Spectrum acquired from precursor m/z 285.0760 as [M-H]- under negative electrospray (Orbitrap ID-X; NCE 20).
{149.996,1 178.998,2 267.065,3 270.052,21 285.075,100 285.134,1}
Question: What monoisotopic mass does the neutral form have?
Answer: 286.0841
Question: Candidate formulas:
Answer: C8H18N2O7S (-0.7 ppm), C14H16F2O2S (-2.2 ppm), C10H7FN10 (-2.2 ppm), C9H11FN6O4 (+2.4 ppm), C16H14O5 (-3.0 ppm); 20 CHNOPSFCl formulas within 5 ppm
Question: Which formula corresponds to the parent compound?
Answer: C16H14O5
Question: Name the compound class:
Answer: Flavonoids / O-methylated flavonoids
Question: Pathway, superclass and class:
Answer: Shikimates and Phenylpropanoids; Flavonoids
Question: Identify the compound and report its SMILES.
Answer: c1cccc(C2Oc3cc(O)c(OC)cc3C(=O)C2O)c1
Question: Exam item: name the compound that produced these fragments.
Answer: 7-Hydroxy-6-methoxydihydroflavonol
Question: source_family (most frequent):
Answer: Rhytismataceae
